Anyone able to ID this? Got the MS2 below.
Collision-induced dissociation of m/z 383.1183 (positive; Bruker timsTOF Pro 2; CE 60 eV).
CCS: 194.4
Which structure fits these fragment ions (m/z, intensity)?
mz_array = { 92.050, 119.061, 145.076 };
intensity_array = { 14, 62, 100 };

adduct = [M+H]+
formula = C19H18N4O3S
smiles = CCOC(=O)c1sc2ncn(Cc3cn4cccc(C)c4n3)c(=O)c2c1C
